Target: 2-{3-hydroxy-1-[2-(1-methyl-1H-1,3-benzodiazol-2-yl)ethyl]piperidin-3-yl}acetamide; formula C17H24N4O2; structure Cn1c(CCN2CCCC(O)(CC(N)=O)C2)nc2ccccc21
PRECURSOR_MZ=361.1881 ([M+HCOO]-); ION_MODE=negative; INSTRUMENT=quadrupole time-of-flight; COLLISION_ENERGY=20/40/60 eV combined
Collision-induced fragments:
**s [above 30% of base peak]** 315.182 256.145
**m [5-30%]** 157.098 157.077 155.061
CCS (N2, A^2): 186.5
